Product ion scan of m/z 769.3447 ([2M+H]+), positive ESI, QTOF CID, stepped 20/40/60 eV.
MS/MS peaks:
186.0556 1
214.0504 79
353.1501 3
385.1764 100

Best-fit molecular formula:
C21H24N2O5
Report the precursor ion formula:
C42H49N4O10+
Determine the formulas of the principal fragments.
385.1764 C21H25N2O5+; 353.1501 C20H21N2O4+; 214.0504 C12H8NO3+
Can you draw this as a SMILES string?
COC(=O)C1CCN(C(=O)c2cccc(NC(=O)c3ccco3)c2)C1C(C)C
